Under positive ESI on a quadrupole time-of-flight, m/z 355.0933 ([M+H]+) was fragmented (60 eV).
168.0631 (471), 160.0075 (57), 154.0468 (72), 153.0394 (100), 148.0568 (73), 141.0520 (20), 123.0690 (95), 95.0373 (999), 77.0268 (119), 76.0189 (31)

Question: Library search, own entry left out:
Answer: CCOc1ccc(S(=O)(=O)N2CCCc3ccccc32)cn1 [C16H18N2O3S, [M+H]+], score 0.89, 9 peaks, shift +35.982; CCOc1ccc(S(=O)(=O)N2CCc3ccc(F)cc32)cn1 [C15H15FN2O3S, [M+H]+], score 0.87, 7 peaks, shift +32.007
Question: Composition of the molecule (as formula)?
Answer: C16H16F2N2O3S
Question: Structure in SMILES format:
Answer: CCOc1ccc(S(=O)(=O)N2CCCc3cc(F)c(F)cc32)cn1
